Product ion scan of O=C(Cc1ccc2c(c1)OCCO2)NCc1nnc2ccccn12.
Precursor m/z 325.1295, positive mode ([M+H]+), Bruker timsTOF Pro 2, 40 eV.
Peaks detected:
78.034 / 7.5, 93.045 / 4.1, 95.060 / 4.4, 120.056 / 69.0, 132.056 / 100.0, 149.060 / 71.4, 149.083 / 25.8, 178.086 / 3.2
CCS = 177.6
